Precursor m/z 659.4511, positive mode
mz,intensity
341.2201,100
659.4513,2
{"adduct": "[2M+Na]+", "formula": "C19H30N2O2", "instrument": "Bruker timsTOF Pro 2", "collision_energy": "20/40/60 eV combined", "ccs": "264.1"}
